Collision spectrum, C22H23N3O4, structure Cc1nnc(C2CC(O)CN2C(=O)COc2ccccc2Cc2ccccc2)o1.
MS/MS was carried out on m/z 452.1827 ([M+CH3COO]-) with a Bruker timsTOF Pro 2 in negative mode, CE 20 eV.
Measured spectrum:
m/e,Abundance
149.036,79
183.081,999
184.090,136
208.071,129
240.102,47
268.088,211
268.098,131
392.159,98
410.170,364
452.186,518
CCS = 213.6
